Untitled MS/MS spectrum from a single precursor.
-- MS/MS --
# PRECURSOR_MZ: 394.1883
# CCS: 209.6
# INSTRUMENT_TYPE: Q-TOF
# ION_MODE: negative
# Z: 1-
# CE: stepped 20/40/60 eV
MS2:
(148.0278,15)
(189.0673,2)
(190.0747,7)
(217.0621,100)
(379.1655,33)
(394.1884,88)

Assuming [M-H]-, what neutral mass results? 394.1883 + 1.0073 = 395.1956 Da.
Searched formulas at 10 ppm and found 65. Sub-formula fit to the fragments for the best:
C21H25N5O3 -0.4 ppm, 100%
C21H33NO2S2 +0.8 ppm, 100%
C16H26ClN9O +1.8 ppm, 100%
C15H26N9O2P +2.2 ppm, 100%
C15H31Cl2N7O -2.9 ppm, 100%
Fragment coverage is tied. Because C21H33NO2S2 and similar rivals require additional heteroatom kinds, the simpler C21H25N5O3 is chosen (-0.4 ppm; RDBE 12).
Diagnostic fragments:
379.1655 C20H21N5O3-, loss of a methyl radical (CH3)
217.0621 C11H9N2O3-, loss of C10H15N3
Substructures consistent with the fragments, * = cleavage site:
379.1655 *Oc1ccc(NC(=O)C2CCN(c3ncccn3)CC2)cc1N1CCCC1=O
217.0621 *Oc1ccc(NC(*)=O)cc1N1CCCC1=O
This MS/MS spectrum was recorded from COc1ccc(NC(=O)C2CCN(c3ncccn3)CC2)cc1N1CCCC1=O, which has the formula C21H25N5O3.
